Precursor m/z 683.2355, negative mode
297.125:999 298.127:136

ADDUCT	[2M-H]-
NEUTRAL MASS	342.1216
FORMULA	C18H18N2O5
PRECURSOR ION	C36H35N4O10-
FRAGMENTS	297.125 C17H17N2O3-
SMILES	Cc1coc(CC(=O)O)c1C(=O)Nc1cccc(NC(=O)C2CC2)c1
INSTRUMENT	Bruker timsTOF Pro 2
COLLISION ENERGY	40 eV
CCS	270.8
